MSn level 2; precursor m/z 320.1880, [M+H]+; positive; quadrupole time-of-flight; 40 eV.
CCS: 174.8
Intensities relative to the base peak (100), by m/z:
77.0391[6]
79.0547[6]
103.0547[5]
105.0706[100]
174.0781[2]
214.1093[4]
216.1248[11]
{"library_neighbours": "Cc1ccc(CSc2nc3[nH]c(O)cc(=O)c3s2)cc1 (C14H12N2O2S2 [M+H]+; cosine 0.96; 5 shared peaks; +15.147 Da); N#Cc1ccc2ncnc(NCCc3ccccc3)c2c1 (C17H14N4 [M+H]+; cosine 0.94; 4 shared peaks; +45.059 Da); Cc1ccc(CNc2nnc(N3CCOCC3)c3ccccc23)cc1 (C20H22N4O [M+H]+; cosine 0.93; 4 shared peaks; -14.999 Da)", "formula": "C19H21N5", "fragments": "216.1248 C11H14N5+; 214.1093 C11H12N5+; 105.0706 C8H9+; 103.0547 C8H7+; 79.0547 C6H7+; 77.0391 C6H5+", "smiles": "Cc1ccccc1Cn1c(-c2ccccn2)nnc1N1CCCC1"}
